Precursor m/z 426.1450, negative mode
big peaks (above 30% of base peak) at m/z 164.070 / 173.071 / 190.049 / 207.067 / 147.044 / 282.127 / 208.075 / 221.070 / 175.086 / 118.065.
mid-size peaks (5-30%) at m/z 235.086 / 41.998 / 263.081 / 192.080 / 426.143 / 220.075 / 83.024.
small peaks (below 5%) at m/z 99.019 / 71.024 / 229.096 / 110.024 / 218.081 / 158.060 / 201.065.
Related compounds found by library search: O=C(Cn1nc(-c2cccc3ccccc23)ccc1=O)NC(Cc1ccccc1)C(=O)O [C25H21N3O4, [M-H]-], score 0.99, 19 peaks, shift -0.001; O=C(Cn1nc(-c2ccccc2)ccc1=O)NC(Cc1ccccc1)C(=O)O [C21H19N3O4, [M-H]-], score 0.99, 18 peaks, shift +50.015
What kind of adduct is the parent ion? [M-H]-
Which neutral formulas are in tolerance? C18H18FN9O3 (+1.4 ppm), C25H21N3O4 (-2.2 ppm), C25H27ClFNS (-3.3 ppm), C16H28F2N3O4PS (+3.9 ppm), C11H26F4N7O2PS (-4.6 ppm); 90 CHNOPSFCl formulas within 5 ppm
Elemental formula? C25H21N3O4
Fragmentation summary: 263.081 C16H11N2O2-; 235.086 C15H11N2O-; 221.070 C14H9N2O-; 220.075 C15H10NO-; 190.049 C10H8NO3-; 164.070 C9H10NO2-; 118.065 C8H8N-; 41.998 CNO-
Best-matching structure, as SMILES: c1cc(=O)n(CC(=O)NC(Cc2ccccc2)C(=O)O)nc1-c1ccc2ccccc2c1
Which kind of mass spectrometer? Orbitrap ID-X
CE: NCE 30
